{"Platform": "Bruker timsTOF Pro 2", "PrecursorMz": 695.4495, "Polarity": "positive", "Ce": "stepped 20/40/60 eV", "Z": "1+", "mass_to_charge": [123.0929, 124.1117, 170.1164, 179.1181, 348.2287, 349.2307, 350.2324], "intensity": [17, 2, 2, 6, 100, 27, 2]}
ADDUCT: [2M+H]+
FORMULA: C19H29N3O3
SMILES: Cc1nn(C)c(C)c1CC(C)C(=O)N1C(C(=O)O)CC2CCCCC21
NAME: 1-[2-methyl-3-(1,3,5-trimethyl-1H-pyrazol-4-yl)propanoyl]-octahydro-1H-indole-2-carboxylic acid
